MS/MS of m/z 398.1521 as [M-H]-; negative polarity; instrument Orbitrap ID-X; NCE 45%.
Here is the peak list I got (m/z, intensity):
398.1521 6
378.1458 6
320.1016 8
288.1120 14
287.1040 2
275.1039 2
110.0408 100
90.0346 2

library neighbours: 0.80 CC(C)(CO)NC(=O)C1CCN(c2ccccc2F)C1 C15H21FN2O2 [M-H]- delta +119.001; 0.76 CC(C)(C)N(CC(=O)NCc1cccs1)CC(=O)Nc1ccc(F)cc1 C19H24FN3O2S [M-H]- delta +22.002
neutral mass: 399.1608
candidate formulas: C18H27Cl2N5O (+0.3 ppm), C19H24F3N3OS (+0.4 ppm), C22H18FN7 (-3.5 ppm), C15H31FN3O2PS2 (+3.6 ppm), C12H21F4N9S (+4.3 ppm); 60 CHNOPSFCl formulas within 5 ppm
formula: C22H18FN7
neutral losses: FH (hydrogen fluoride) to 378.1458
smiles: Cc1cccc(-c2[nH]c(CNc3ccccc3F)nc2-c2ccc3ncnn3c2)n1
name: vactosertib
